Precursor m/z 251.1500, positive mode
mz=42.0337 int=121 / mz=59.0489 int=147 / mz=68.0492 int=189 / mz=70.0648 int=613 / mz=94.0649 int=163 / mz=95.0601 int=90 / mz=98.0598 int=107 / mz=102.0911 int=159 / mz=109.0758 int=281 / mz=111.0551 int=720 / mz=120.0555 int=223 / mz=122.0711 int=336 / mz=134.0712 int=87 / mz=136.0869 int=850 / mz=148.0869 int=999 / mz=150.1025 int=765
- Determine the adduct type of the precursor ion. [M+H]+
- What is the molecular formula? C12H18N4O2
- Which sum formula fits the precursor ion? C12H19N4O2+
- What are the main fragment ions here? 150.1025 C8H12N3+; 148.0869 C8H10N3+; 136.0869 C7H10N3+; 111.0551 C5H7N2O+; 70.0648 C4H8N+
- What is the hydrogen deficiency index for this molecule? 6
- Resolved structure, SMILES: COCCN1CCN(c2nccc(C)n2)CC1=O
- Instrument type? Orbitrap ID-X
- Energy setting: NCE 60%
